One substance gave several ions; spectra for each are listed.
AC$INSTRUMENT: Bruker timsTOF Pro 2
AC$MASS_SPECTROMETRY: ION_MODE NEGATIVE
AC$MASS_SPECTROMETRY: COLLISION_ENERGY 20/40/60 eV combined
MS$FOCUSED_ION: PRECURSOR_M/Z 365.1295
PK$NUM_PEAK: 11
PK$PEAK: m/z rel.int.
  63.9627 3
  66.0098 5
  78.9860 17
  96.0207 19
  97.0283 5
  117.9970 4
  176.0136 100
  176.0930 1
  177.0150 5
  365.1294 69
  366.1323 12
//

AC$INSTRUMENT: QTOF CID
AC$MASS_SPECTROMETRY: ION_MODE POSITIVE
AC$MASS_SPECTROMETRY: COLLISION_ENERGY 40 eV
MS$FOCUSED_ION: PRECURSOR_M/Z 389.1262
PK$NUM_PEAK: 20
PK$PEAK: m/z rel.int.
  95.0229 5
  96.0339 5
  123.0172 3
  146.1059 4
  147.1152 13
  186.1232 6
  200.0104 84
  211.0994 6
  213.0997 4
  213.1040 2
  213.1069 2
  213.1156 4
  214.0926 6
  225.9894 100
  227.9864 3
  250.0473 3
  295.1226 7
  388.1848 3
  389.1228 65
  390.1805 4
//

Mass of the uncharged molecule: 366.1368 from 365.1295 as [M-H]-; 366.1370 from 389.1262 as [M+Na]+.
1. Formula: C16H22N4O4S
2. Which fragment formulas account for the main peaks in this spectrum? from the [M-H]- precursor, 176.0136 C4H6N3O3S-, 96.0207 C3H2N3O-, 78.9860 CH3O2S-, 66.0098 C2N3-, 63.9627 O2S-
3. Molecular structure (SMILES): c1(C)cc(C)cc(C)c1CCNC(=O)Nc1nc(CS(C)(=O)=O)no1
